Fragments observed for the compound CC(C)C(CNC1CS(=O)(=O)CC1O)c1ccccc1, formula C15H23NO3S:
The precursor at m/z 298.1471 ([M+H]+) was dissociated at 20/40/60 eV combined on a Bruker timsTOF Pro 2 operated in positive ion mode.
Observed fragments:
INTENSE (>30%): m/z 91.0548 / 105.0704 / 298.1475
MODERATE (5-30%): m/z 152.0380
FAINT (<5%): m/z 147.1171
